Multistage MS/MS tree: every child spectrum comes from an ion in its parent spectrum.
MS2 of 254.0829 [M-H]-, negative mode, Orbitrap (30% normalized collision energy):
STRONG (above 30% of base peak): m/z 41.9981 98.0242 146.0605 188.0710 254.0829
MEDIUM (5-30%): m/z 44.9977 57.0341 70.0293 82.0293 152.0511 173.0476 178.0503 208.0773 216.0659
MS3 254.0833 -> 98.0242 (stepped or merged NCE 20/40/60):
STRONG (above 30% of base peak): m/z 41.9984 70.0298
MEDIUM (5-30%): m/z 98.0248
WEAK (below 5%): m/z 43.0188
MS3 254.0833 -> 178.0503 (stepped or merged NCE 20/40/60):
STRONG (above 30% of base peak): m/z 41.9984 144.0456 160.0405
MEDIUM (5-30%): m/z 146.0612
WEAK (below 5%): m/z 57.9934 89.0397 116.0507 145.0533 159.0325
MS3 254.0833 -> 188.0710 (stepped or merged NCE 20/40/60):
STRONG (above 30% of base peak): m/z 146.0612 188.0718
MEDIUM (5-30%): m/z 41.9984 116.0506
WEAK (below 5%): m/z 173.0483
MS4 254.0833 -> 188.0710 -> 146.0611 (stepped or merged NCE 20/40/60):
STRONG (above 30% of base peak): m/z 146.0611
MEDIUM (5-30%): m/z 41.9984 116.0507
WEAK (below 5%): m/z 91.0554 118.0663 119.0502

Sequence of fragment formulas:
C12H13FNO4- -(C8H9FO2)-> C4H4NO2-
C12H13FNO4- -(CH3FO2)-> C11H10NO2- -(C2H2O)-> C9H8NO-
Q: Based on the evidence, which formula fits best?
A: C12H14FNO4
Q: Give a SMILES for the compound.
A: Cc1ccc(F)c(C(=O)NCC(C)(O)C(=O)O)c1
